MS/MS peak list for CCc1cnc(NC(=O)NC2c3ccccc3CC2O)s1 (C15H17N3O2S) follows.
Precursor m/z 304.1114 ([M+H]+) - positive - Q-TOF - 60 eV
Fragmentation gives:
77.0387[34] | 79.0542[38] | 85.0108[19] | 85.9704[5] | 87.0262[49] | 91.0543[15] | 101.0174[8] | 102.0375[32] | 103.0546[31] | 105.0704[69] | 112.0088[12] | 114.0251[58] | 115.0550[24] | 126.9963[12] | 129.0485[100] | 133.0653[40] | 140.0044[23] | 155.0279[53] | 157.0241[4]
